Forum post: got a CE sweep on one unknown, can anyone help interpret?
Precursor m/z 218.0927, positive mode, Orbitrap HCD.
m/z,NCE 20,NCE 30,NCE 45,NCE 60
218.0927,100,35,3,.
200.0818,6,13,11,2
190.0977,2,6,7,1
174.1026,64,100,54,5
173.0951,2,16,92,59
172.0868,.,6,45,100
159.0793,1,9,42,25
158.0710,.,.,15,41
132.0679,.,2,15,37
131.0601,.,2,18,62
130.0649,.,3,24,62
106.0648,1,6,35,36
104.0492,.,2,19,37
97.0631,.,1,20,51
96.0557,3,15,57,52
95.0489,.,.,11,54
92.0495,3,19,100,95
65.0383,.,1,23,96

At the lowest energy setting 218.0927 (C11H12N3O2+) is the base peak; at the highest, 172.0868 (C10H10N3+) is.
adduct	[M+H]+
fragments	200.0818 C11H10N3O+, 174.1026 C10H12N3+, 173.0951 C10H11N3+, 172.0868 C10H10N3+, 159.0793 C9H9N3+, 158.0710 C9H8N3+, 104.0492 C7H6N+, 97.0631 C4H7N3+
formula	C11H11N3O2
smiles	Cn1ccc(Nc2ccc(C(=O)O)cc2)n1
